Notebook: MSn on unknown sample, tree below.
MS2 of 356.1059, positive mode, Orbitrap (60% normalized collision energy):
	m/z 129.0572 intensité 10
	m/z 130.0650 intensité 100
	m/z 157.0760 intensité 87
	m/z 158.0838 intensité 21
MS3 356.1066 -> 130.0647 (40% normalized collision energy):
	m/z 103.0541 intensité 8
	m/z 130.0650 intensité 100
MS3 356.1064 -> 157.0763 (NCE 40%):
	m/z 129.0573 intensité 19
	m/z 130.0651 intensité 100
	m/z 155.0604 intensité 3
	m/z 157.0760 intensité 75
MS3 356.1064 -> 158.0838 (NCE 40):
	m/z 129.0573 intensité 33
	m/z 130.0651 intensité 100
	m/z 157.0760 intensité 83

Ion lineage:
C18H18N3O3S+ -(C9H10N2O3S)-> C9H8N+
C18H18N3O3S+ -(C8H9NO3S)-> C10H9N2+
C18H18N3O3S+ -(C8H8NO3S)-> C10H10N2+
{"adduct": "[M+H]+", "formula": "C18H17N3O3S", "smiles": "c1cc(C(=O)NC)ccc1S(=O)(=O)N(C)c1cccc2cccnc12"}
